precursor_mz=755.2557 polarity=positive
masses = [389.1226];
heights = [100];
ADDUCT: [2M+Na]+
NEUTRAL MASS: 366.1328
FORMULA: C19H18N4O4
INSTRUMENT: Bruker timsTOF Pro 2
COLLISION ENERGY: 20 eV
CCS: 266.8
